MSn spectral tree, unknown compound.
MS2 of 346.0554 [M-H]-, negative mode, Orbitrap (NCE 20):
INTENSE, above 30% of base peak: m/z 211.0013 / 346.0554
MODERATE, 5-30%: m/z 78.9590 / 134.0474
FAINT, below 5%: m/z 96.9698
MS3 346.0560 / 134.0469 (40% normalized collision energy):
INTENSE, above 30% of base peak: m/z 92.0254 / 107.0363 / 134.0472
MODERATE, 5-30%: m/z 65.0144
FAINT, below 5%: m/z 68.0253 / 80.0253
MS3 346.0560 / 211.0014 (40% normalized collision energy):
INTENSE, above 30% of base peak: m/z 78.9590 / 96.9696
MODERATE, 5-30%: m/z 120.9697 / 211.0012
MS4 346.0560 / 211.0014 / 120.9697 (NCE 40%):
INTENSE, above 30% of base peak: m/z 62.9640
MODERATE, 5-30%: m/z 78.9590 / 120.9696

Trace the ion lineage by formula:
C10H13N5O7P-, minus C5H9O7P gives C5H4N5-
C10H13N5O7P-, minus C5H5N5 gives C5H8O7P-, minus C3H6O3 gives C2H2O4P-
1. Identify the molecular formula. C10H14N5O7P
2. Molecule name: 3'-Adenylic acid
3. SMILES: O(C1C(CO)OC(n2cnc3c(N)ncnc32)C1O)P(=O)(O)O
4. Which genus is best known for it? Homo
